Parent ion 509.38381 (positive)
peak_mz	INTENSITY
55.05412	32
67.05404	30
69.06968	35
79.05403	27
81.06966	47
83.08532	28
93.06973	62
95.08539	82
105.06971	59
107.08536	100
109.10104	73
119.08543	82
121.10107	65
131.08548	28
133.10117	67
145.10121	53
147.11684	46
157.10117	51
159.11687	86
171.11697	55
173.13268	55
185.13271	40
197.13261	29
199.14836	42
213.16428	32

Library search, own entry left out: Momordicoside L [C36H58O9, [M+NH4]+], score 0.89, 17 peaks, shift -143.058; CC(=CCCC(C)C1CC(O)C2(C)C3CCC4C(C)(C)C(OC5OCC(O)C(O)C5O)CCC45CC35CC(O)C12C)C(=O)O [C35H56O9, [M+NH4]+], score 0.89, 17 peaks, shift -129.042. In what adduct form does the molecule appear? [M+H]+. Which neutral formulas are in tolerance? C30H52O6 (+0.3 ppm), C28H52ClF3N2 (-1.1 ppm), C27H53FO7 (-2.0 ppm); 27 CHNOPSFCl formulas within 5 ppm. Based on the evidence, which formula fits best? C30H52O6. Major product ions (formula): 159.11687 C12H15+; 133.10117 C10H13+; 121.10107 C9H13+; 119.08543 C9H11+; 109.10104 C8H13+; 107.08536 C8H11+; 95.08539 C7H11+; 93.06973 C7H9+. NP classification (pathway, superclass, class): Terpenoids; Triterpenoids. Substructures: alcohol, steroid-type tetracycle. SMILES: CC(C)(O)C(O)CCC(CO)C1CCC2(C)C3=C(CC(O)C12C)C1(C)CC(O)C(O)C(C)(C)C1CC3. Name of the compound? Fasciculol C. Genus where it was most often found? Psilocybe. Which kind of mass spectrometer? Orbitrap ID-X. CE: NCE 60%.
